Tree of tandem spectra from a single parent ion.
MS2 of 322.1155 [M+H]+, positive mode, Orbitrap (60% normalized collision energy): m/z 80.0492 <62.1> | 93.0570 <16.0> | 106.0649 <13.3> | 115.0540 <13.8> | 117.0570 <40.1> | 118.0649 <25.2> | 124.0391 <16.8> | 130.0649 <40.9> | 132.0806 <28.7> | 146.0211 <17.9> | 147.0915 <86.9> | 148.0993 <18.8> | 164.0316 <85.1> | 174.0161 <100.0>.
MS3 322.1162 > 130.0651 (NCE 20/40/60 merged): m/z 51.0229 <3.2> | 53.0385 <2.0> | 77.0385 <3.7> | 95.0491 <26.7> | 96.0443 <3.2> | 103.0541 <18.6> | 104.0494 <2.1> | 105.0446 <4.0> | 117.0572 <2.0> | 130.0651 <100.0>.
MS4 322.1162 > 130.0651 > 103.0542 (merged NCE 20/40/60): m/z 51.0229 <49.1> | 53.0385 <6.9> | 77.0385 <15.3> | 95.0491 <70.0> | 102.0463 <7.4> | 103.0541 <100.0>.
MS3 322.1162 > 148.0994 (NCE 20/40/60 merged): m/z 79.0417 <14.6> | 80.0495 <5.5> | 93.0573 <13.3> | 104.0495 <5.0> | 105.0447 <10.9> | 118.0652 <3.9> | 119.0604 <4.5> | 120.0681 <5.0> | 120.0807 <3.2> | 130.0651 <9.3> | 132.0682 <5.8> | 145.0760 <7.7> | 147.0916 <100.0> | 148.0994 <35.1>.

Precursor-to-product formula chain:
C16H15F3N3O+ -(C7H7F3N2O)-> C9H8N+ -(CHN)-> C8H7+
C16H15F3N3O+ -(C7H3F3NO)-> C9H12N2+
Which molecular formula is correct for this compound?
C16H14F3N3O
Proposed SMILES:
O=C(c1ccc(C(F)(F)F)nc1)N1CCCC1c1cccnc1
